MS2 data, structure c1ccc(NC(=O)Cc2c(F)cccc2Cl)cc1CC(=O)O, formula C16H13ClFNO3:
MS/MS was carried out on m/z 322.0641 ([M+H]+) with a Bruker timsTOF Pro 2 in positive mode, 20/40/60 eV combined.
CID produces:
>30%: m/z 106.0653 [C7H8N+] / 143.0063 [C7H5ClF+] / 276.0589 [C15H12ClFNO+]
5-30%: m/z 77.0386 [C6H5+] / 78.0460 [C6H6+] / 79.0544 [C6H7+] / 192.0817 / 212.0874 [C14H11FN+] / 220.0762 [C15H10NO+] / 221.0830 [C15H11NO+] / 240.0827 [C15H11FNO+] / 256.0528 [C15H11ClNO+]
<5%: m/z 228.0579 [C14H11ClN+]
